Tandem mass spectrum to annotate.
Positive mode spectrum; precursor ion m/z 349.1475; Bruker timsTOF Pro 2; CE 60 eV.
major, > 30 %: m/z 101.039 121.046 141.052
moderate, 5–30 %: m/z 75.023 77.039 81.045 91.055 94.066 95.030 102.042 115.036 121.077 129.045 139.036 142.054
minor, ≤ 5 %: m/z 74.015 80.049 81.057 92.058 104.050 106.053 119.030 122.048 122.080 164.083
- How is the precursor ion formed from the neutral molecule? [M+H]+
- exact_mass_neutral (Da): 348.1398
- Precursor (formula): C17H19F2N4O2+
- Which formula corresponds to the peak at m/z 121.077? C7H9N2+
- Molecular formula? C17H18F2N4O2
- Anyone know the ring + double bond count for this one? 10
- Which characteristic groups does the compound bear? amide, benzene ring, pyrazole, aryl fluoride
- Assigned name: N'-[1-(3,4-difluorophenyl)ethyl]-N-(4,5,6,7-tetrahydro-1H-indazol-5-yl)ethanediamide
- Please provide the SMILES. C1(NC(=O)C(=O)NC(C)c2ccc(F)c(F)c2)CCc2[nH]ncc2C1
